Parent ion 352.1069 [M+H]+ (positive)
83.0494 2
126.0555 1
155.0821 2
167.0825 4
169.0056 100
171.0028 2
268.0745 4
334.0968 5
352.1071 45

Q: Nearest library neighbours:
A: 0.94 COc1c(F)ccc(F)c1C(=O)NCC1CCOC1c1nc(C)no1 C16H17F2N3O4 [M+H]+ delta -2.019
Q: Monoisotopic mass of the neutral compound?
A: 351.0986
Q: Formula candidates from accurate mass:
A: C13H25Cl2F2NOS (-1.6 ppm), C15H18FN5S2 (+2.4 ppm), C16H18ClN3O4 (+3.0 ppm), C16H21Cl2F2NO (+8.0 ppm), C20H18NO3P (-8.0 ppm); 98 CHNOPSFCl formulas within 10 ppm
Q: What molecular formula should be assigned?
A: C16H18ClN3O4
Q: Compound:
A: 4-chloro-3-methoxy-N-{[(2S,3S)-2-(3-methyl-1,2,4-oxadiazol-5-yl)oxolan-3-yl]methyl}benzamide
Q: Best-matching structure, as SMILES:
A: COc1cc(C(=O)NCC2CCOC2c2nc(C)no2)ccc1Cl
Q: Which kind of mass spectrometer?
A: Bruker timsTOF Pro 2
Q: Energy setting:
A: 20 eV
Q: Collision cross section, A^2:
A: 183.3
